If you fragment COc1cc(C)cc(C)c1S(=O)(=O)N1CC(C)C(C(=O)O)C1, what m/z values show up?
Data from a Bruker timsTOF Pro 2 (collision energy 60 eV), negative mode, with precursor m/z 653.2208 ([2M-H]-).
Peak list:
169.0328 4 C8H9O2S-
182.0280 3 C8H8NO2S-
199.0432 7 C9H11O3S-
202.1237 3
214.0546 4 C9H12NO3S-
250.0905 7 C13H16NO2S-
282.1171 100 C14H20NO3S-
326.1070 3 C15H20NO5S-
Collision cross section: 234.2
